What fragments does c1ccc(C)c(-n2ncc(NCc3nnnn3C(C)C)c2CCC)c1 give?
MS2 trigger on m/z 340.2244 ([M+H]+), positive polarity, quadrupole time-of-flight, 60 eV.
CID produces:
mz,intensity,formula
91.0543,100,C7H7+
117.0578,36,
118.0658,72,
130.0655,63,
144.0788,65,
157.0779,67,C10H9N2+
160.1131,38,
171.0921,54,C11H11N2+
181.0766,46,C12H9N2+
184.0876,98,C11H10N3+
198.1034,62,C12H12N3+
